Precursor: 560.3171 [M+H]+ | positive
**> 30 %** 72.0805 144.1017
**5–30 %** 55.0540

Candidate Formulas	C26H45N3O10 (-1.2 ppm), C25H48F2NO8P (+2.3 ppm), C30H46ClN5OS (-2.4 ppm), C35H45NO3S (-3.9 ppm); 104 CHNOPSFCl formulas within 5 ppm
Formula	C26H45N3O10
Class	Organic acids and derivatives > Peptidomimetics > Depsipeptides
Smiles	CC(O)C(=O)NC(C(=O)OC(C(=O)NC(C(=O)OC(C)C(=O)NC(C(=O)O)C(C)C)C(C)C)C(C)C)C(C)C
Instrument	Orbitrap ID-X
Collision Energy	60% (normalized)
